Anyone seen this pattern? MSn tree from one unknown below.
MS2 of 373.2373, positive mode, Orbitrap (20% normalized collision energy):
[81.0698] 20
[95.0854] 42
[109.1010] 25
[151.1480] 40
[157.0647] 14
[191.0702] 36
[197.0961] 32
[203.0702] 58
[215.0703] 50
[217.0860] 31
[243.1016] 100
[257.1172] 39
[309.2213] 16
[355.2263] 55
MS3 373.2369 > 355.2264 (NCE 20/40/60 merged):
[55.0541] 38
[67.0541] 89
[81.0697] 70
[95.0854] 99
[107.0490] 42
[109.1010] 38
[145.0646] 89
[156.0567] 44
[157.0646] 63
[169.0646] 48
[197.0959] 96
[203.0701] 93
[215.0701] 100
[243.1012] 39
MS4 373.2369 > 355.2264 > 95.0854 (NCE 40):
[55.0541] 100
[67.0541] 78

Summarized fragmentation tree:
C23H33O4+ -(H2O)-> C23H31O3+ -(C16H20O3)-> C7H11+
1. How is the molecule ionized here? [M+H-H2O]+
2. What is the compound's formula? C23H34O5
3. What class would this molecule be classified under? Benzene and substituted derivatives / Phenoxyacetic acid derivatives
4. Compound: Treprostinil
5. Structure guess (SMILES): CCCCCC(O)CCC1C(O)CC2Cc3c(cccc3OCC(=O)O)CC21
